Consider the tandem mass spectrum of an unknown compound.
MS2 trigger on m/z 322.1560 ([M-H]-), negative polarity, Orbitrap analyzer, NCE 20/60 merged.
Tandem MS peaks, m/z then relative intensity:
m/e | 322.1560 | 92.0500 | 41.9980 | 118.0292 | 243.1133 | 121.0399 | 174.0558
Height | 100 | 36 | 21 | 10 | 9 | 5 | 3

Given [M-H]-, one obtains M = 322.1560 + 1.0073 = 323.1633 Da.
Exam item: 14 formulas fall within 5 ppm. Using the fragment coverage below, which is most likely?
C19H21N3O2 -0.3 ppm, 100%
C9H19F2N9O2 +0.9 ppm, 88%
C16H22FN3O3 -3.8 ppm, 100%
Candidate C19H21N3O2 preferred (-0.3 ppm, RDBE 11); candidates such as C16H22FN3O3 achieve the same coverage only with more heteroatom kinds.
Which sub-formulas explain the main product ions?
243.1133 C14H15N2O2-, loss of C5H5N
121.0399 C6H5N2O-, loss of C13H15NO
118.0292 C7H4NO-, loss of C12H16N2O
92.0500 C6H6N-, loss of C13H14N2O2
41.9980 CNO-, loss of C18H20N2O; cyanate
Pieces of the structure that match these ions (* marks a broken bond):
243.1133 *C(=O)Nc1cccc(C(=O)NC2CCCCC2)c1
121.0399 *NC(=O)c1cccnc1
92.0500 *Nc1cccc(*)c1
The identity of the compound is c1cc(NC(=O)c2cccnc2)cc(C(=O)NC2CCCCC2)c1, formula C19H21N3O2.
